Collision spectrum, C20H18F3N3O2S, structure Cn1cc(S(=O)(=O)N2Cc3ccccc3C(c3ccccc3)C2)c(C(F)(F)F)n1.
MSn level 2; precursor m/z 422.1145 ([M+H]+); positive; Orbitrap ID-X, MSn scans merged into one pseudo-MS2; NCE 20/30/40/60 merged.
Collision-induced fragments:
Dominant (over 30%) | 193.101 [C15H13+],178.078,115.054 [C9H7+],91.054 [C7H7+]
Intermediate (5 to 30%) | 152.062,130.065 [C9H8N+],177.070 [C14H9+],89.039 [C7H5+],176.062
Minor (up to 5%) | 65.039,63.023,230.103,165.070 [C13H9+],87.044,103.054 [C8H7+],188.092,95.049
